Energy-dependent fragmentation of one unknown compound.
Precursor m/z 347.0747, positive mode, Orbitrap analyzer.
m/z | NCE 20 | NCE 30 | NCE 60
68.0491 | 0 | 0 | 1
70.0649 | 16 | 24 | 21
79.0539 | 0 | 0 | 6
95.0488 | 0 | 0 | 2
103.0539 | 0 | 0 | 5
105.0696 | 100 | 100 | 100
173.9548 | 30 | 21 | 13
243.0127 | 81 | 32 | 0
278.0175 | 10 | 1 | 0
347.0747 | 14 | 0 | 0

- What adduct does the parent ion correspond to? [M+H]+
- Assigned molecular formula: C17H19BrN2O
- Structure, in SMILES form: N1(C(C)c2ccccc2)CCC(Oc2ccncc2Br)C1
